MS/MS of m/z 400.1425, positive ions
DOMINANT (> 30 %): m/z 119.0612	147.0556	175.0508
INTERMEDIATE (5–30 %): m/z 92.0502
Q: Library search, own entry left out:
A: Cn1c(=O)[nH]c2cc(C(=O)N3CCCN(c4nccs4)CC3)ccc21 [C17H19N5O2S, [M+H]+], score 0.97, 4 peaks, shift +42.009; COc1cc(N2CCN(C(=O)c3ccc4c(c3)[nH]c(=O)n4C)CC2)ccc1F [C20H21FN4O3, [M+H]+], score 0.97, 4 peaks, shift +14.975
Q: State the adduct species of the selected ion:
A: [M+H]+
Q: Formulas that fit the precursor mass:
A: C21H22ClN3O3 (+0.6 ppm), C19H26FNO3S2 (+3.5 ppm), C19H18F5N3O (-4.5 ppm), C16H19F6N3O2 (-7.3 ppm), C16H18N9O2P (+7.8 ppm); 135 CHNOPSFCl formulas within 10 ppm
Q: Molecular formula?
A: C21H22ClN3O3
Q: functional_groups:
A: amide; benzene ring; imidazole; aryl chloride
Q: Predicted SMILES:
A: C1COCCC1(CNC(=O)c1ccc2[nH]c(=O)n(C)c2c1)c1ccccc1Cl
Q: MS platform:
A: Bruker timsTOF Pro 2
Q: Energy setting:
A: 60 eV
Q: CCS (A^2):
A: 193.8
